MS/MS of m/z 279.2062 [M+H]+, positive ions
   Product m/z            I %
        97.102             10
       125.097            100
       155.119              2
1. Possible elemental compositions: C11H27ClN6 (+1.3 ppm), C16H26N2O2 (-1.8 ppm), C14H25F3N2 (+7.0 ppm), C14H31O3P (-7.8 ppm); 9 CHNOPSFCl formulas within 10 ppm
2. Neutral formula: C16H26N2O2
3. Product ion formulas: 125.097 C8H13O+, 97.102 C7H13+
4. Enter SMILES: CC1(C)C(C(=O)NC2CCC(=O)NC23CCC3)C1(C)C
5. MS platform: Bruker timsTOF Pro 2
6. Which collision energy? 20/40/60 eV combined
7. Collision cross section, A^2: 171.5
